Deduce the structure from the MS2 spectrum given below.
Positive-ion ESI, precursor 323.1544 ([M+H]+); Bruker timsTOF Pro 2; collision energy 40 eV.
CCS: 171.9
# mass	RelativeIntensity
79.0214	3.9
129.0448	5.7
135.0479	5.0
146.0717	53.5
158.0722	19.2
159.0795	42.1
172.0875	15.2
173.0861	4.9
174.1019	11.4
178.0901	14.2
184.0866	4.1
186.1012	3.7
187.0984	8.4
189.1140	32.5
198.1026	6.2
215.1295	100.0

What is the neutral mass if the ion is [M+H]+? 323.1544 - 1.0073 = 322.1471 Da.
Within 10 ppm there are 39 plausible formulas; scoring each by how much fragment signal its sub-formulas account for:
C13H16F2N8 +1.6 ppm, 99%
C15H22N4O2S +2.4 ppm, 100%
C17H20F2N2O2 -6.7 ppm, 99%
Fragments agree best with C15H22N4O2S, which has 7 rings plus double bonds and a +2.4 ppm error.
Main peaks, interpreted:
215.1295 C12H15N4+, loss of C3H8O2S
198.1026 C12H12N3+, loss of C3H11NO2S
189.1140 C10H13N4+, loss of C5H10O2S
187.0984 C10H11N4+, loss of C5H12O2S
178.0901 C7H16NO2S+, loss of C8H7N3
174.1019 C10H12N3+, loss of C5H11NO2S
172.0875 C10H10N3+, loss of C5H13NO2S
158.0722 C9H8N3+, loss of C6H15NO2S
146.0717 C8H8N3+, loss of C7H15NO2S
Annotation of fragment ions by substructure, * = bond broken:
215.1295 *C(C)N(C)Cc1nc(N)c2ccccc2n1
198.1026 *c1nc(CN(C)C(*)C)nc2ccccc12
189.1140 *N(C)Cc1nc(N)c2ccccc2n1
187.0984 *N(C)Cc1nc(N)c2ccccc2n1
The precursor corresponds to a C15H22N4O2S species with structure CCS(=O)(=O)CC(C)N(C)Cc1nc(N)c2ccccc2n1.
